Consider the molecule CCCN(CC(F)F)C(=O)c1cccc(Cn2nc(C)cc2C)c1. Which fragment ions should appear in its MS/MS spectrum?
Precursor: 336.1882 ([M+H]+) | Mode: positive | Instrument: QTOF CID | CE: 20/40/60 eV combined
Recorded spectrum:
{91.055, 55};{119.050, 83} (C8H7O+);{213.103, 8} (C13H13N2O+);{240.121, 6} (C13H16F2NO+);{336.189, 100} (C18H24F2N3O+)
Ion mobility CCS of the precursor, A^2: 179.3
